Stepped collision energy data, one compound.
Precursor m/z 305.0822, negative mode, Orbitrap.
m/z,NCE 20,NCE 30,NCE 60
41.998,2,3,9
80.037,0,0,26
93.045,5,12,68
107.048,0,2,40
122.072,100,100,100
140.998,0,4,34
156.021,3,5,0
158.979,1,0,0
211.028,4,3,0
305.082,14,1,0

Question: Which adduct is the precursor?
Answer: [M-H]-
Question: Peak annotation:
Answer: 122.072 C6H8N3-; 107.048 C5H5N3-; 93.045 C5H5N2-; 80.037 C4H4N2-
Question: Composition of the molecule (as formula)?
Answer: C14H15ClN4O2
Question: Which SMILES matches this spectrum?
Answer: N(C(=O)N1CCc2nc[nH]c2C1)c1cc(Cl)ccc1OC
Question: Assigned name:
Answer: N-(5-CHLORO-2-METHOXYPHENYL)-1H,4H,5H,6H,7H-IMIDAZO[4,5-C]PYRIDINE-5-CARBOXAMIDE
